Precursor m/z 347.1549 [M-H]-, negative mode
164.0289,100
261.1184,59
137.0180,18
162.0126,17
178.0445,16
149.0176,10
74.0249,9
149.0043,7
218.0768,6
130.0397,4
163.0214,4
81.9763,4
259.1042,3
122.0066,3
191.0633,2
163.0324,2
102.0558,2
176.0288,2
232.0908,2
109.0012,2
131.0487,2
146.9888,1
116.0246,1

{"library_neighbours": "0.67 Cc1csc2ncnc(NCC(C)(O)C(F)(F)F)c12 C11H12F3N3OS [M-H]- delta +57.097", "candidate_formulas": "C15H18F2N8 (-0.2 ppm), C17H24N4O2S (+0.5 ppm), C15H29N2O3PS (-4.2 ppm), C18H25N2O3P (+5.4 ppm), C11H24ClF3N6O (-8.7 ppm); 57 CHNOPSFCl formulas within 10 ppm", "formula": "C17H24N4O2S", "fragments": "261.1184 C13H17N4S-, 178.0445 C8H8N3S-, 164.0289 C7H6N3S-, 162.0126 C7H4N3S-, 137.0180 C6H5N2S-", "smiles": "CCOCC(=O)N1CCC(C)(CNc2ncnc3scc(C)c23)C1", "instrument": "Bruker timsTOF Pro 2", "collision_energy": "60 eV", "ccs": "187.2"}
